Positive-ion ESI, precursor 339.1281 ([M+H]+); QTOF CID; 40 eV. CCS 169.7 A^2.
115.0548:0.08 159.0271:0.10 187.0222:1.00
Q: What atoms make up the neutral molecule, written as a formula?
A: C18H18N4OS
Q: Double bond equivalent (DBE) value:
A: 12
Q: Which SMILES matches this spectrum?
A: O=C(c1sccc1-c1ccccc1)N1CCC(n2cncn2)CC1
